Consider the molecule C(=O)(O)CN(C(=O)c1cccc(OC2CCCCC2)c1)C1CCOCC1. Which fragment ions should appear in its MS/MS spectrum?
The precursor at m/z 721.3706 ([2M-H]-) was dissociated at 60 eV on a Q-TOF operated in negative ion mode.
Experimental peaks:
**Large** 175.114,232.098,232.135,360.182
**Medium** 231.127,268.170,316.193
Ion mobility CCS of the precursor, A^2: 265.9
